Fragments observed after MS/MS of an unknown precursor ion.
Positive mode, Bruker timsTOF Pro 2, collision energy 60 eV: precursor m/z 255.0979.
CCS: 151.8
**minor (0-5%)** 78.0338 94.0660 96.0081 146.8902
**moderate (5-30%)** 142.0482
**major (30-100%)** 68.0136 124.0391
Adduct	[M+H]+
Formula	C11H14N2O5
Smiles	CCc1ocnc1C(=O)N1CCOC(C(=O)O)C1
Name	4-(5-ethyl-1,3-oxazole-4-carbonyl)morpholine-2-carboxylic acid
